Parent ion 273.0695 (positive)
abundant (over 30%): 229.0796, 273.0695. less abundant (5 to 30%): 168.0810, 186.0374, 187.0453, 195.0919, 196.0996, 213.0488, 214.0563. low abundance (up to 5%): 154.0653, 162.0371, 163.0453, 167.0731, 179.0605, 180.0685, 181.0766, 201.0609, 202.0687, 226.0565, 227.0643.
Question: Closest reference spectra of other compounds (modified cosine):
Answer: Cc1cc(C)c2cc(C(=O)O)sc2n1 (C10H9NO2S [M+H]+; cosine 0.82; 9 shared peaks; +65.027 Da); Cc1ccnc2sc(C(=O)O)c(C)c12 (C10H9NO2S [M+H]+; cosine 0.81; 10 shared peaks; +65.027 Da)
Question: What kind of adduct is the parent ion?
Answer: [M+H]+
Question: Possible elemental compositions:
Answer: C6H14ClFN6OS (0.0 ppm), C14H12N2O2S (+1.0 ppm), C9H13ClN6S (+4.2 ppm), C11H10F2N2O4 (+5.0 ppm); 18 CHNOPSFCl formulas within 5 ppm
Question: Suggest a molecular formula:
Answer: C14H12N2O2S
Question: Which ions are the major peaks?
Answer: 229.0796 C13H13N2S+; 227.0643 C13H11N2S+; 214.0563 C12H10N2S+; 213.0488 C12H9N2S+; 163.0453 C9H9NS+; 162.0371 C9H8NS+
Question: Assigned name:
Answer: 4,6-dimethyl-3-(1H-pyrrol-1-yl)thieno[2,3-b]pyridine-2-carboxylic acid
Question: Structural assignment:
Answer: Cc1cc(C)c2c(-n3cccc3)c(C(=O)O)sc2n1
Question: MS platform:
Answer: Orbitrap ID-X
Question: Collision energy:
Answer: NCE 20/30/60 merged
